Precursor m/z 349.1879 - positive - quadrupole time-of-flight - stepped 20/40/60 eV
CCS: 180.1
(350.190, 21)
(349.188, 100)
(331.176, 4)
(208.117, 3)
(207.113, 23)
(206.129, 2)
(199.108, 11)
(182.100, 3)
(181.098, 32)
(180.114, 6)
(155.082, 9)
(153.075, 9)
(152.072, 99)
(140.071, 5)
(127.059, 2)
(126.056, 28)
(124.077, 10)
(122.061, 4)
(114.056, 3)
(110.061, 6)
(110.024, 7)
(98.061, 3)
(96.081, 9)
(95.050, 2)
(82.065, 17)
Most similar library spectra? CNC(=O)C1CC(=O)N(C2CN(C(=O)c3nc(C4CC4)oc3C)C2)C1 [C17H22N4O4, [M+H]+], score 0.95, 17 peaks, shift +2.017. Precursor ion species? [M+H]+. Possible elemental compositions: C10H24N10O2S (+0.5 ppm), C14H25FN4O5 (-0.8 ppm), C15H29N2O5P (-2.3 ppm), C17H24N4O4 (+2.5 ppm), C18H25FN4S (+6.4 ppm); 38 CHNOPSFCl formulas within 10 ppm. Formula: C17H24N4O4. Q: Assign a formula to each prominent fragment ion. 207.113 C11H15N2O2+; 181.098 C9H13N2O2+; 152.072 C8H10NO2+; 126.056 C6H8NO2+; 82.065 C5H8N+. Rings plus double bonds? 8. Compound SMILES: N1(C2CN(C(=O)c3nc(C(C)C)oc3C)C2)CC(C(=O)NC)CC1=O.
